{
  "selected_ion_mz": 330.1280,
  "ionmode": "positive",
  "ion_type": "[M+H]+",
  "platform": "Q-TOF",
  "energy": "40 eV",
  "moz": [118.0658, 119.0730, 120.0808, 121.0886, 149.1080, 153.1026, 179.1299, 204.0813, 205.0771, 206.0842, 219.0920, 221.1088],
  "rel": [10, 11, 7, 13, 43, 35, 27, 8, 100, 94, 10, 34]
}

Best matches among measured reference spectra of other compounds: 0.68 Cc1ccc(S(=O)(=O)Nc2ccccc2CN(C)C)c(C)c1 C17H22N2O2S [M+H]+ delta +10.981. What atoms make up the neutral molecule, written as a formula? C17H19N3O2S. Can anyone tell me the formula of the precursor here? C17H20N3O2S+. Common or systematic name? 4-cyano-N-{2-[(dimethylamino)methyl]-4-methylphenyl}benzene-1-sulfonamide. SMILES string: Cc1ccc(NS(=O)(=O)c2ccc(C#N)cc2)c(CN(C)C)c1.
